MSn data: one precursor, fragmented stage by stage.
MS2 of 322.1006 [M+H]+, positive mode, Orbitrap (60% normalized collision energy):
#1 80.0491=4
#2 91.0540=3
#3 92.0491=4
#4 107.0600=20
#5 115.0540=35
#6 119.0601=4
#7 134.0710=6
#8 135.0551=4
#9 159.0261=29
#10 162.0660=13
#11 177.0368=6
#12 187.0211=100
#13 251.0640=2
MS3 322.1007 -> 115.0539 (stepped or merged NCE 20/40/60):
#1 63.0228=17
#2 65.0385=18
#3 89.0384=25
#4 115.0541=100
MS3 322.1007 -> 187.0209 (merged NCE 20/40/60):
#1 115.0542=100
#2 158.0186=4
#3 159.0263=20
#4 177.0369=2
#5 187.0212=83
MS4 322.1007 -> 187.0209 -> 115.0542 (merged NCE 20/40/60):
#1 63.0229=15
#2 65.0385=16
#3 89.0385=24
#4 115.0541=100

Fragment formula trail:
C18H16N3OS+ -(C7H9N3)-> C11H7OS+
Which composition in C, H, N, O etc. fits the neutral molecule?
C18H15N3OS
Structural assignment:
O=C(c1ccc(-c2ccsc2)cc1)N1CCc2ncncc2C1
